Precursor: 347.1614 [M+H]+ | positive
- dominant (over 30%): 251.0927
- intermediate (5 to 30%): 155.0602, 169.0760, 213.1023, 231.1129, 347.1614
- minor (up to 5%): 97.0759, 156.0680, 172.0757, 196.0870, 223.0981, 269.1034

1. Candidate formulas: C19H18N6O (-0.2 ppm), C15H23FN2O6 (+0.3 ppm), C9H27N6O4PS (-3.1 ppm), C8H21ClF2N10O (-4.4 ppm); 34 CHNOPSFCl formulas within 5 ppm
2. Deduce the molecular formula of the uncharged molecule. C19H18N6O
3. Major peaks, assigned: 251.0927 C14H11N4O+, 213.1023 C13H13N2O+, 169.0760 C11H9N2+, 97.0759 C5H9N2+
4. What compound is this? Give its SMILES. Cc1cc(C)n(Cc2cccc(C(=O)Nc3cn4cccnc4n3)c2)n1
5. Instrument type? Orbitrap ID-X
6. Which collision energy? NCE 30%
